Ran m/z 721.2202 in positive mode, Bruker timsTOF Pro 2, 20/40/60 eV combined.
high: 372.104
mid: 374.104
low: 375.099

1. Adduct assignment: [2M+Na]+
2. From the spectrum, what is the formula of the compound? C18H20FNO3S
